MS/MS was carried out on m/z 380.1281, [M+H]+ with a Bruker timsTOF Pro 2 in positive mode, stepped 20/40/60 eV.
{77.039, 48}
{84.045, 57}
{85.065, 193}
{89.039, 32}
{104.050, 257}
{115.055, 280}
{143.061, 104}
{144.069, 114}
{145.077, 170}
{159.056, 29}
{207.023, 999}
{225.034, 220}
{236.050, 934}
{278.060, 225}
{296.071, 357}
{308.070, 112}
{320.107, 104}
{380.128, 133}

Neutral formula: C17H21N3O5S
Assign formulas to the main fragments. 296.071 C12H14N3O4S+, 236.050 C10H10N3O2S+, 104.050 C7H6N+
Rings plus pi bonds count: 9
Structure, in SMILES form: O=C(O)CCN(C1CCOCC1)S(=O)(=O)c1cnn(-c2ccccc2)c1
